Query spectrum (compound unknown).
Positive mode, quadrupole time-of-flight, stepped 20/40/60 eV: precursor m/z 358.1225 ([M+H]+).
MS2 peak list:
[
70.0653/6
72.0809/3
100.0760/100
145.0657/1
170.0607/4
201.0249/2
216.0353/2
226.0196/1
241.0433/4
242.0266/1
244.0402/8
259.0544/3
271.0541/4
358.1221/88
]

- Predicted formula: C18H19N3O3S
- Enter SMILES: COc1ccc(-c2cc3nc(CN4CCOCC4)[nH]c(=O)c3s2)cc1
